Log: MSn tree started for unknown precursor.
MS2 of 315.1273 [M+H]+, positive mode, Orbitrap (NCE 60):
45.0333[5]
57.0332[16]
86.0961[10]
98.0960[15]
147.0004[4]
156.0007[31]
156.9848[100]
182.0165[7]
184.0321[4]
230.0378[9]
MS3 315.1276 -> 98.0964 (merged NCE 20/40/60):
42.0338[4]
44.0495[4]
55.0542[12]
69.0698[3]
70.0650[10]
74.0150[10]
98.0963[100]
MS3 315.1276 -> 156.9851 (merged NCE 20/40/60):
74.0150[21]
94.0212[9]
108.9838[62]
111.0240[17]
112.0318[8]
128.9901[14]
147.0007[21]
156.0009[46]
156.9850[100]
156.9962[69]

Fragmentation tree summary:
C15H21ClFN2O2+ -(C9H9ClFNO2)-> C6H12N+
C15H21ClFN2O2+ -(C8H18N2O)-> C7H3ClFO+
FORMULA: C15H20ClFN2O2
SMILES: O=C(NC(CO)CN1CCCCC1)c1cc(F)cc(Cl)c1
